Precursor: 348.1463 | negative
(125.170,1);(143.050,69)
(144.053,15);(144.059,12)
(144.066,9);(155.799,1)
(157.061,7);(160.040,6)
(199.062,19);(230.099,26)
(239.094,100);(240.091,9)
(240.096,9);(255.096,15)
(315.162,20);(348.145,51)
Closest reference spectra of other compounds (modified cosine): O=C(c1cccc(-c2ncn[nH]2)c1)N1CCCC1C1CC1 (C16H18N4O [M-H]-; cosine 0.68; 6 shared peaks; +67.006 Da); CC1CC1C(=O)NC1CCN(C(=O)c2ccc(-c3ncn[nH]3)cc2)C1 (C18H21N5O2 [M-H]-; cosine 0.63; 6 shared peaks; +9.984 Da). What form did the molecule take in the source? [M-H]-. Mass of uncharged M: 349.1539. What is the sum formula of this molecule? C19H19N5O2. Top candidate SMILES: O=C(c1ccc(-c2ncn[nH]2)cc1)N1CCC(OCc2ccncc2)C1. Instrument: Bruker timsTOF Pro 2. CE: 40 eV. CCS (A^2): 205.6.
